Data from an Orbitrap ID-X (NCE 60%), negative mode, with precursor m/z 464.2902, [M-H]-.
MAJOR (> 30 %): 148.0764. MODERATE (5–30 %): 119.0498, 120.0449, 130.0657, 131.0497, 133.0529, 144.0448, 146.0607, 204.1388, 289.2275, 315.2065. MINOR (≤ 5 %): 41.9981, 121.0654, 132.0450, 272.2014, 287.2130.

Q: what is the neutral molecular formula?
C28H39N3O3
Identified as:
JDTic
Which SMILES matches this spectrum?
C1NC(C(=O)NC(CN2CCC(C)(c3cccc(O)c3)C(C)C2)C(C)C)Cc2ccc(O)cc21
